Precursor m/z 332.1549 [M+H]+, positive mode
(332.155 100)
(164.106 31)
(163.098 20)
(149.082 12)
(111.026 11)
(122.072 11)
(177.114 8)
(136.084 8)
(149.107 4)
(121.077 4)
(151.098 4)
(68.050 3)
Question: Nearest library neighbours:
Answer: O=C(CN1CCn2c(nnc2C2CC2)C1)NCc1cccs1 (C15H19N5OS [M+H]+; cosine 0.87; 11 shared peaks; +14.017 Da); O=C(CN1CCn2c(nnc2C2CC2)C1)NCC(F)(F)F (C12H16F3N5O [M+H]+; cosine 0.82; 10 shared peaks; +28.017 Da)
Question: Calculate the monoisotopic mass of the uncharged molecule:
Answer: 331.1467
Question: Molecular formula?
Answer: C16H21N5OS
Question: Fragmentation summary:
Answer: 177.114 C9H13N4+, 163.098 C8H11N4+, 149.082 C7H9N4+, 122.072 C6H8N3+, 111.026 C6H7S+
Question: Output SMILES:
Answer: O=C(CN1CCn2c(nnc2C2CC2)C1)NCCc1ccsc1
Question: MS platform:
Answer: Bruker timsTOF Pro 2
Question: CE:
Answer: stepped 20/40/60 eV
Question: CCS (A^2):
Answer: 171.9
